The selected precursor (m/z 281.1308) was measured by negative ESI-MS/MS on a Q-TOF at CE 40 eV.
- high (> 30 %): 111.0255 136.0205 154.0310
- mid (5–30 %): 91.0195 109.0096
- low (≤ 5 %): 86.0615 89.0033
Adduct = [M-H]-
Neutral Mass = 282.1380
Formula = C14H19FN2O3
Precursor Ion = C14H18FN2O3-
Fragments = 154.0310 C7H5FNO2-, 136.0205 C7H3FNO-, 111.0255 C6H4FO-
Groups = amide, phenol, benzene ring, aryl fluoride
Smiles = CCN(CC)C(=O)CCNC(=O)c1ccc(F)cc1O
Name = N,N-diethyl-3-[(4-fluoro-2-hydroxyphenyl)formamido]propanamide
